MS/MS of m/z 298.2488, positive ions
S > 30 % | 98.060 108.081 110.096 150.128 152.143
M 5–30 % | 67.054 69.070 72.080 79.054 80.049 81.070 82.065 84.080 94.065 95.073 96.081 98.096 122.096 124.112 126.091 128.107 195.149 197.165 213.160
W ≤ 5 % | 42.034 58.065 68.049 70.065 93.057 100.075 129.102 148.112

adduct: [M+H]+
formula: C16H31N3O2
fragments: 150.128 C10H16N+, 110.096 C7H12N+, 108.081 C7H10N+
smiles: CC(C)NC(=O)CN1CCC(O)(CN2CCCCC2)CC1
instrument: Orbitrap ID-X
collision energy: NCE 60%
